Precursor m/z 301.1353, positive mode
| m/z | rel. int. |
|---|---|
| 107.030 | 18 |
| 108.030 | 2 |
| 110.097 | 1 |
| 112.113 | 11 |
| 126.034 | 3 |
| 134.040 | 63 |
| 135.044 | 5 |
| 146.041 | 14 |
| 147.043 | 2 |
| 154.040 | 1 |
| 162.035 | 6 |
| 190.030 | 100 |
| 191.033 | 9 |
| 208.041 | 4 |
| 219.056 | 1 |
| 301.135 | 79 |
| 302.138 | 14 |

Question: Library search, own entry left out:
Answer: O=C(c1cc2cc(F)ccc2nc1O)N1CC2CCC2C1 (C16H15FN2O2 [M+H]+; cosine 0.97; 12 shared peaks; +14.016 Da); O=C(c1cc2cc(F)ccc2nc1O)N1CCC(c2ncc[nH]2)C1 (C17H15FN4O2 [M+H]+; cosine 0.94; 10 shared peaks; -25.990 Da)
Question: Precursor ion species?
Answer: [M+H]+
Question: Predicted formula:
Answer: C17H17FN2O2
Question: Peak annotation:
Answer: 190.030 C10H5FNO2+; 162.035 C9H5FNO+; 146.041 C9H5FN+; 134.040 C8H5FN+; 112.113 C7H14N+
Question: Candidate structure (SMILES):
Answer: O=C(c1cc2cc(F)ccc2nc1O)N1CC2CCCC2C1
Question: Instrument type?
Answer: Bruker timsTOF Pro 2
Question: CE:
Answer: stepped 20/40/60 eV
Question: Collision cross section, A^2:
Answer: 169.2
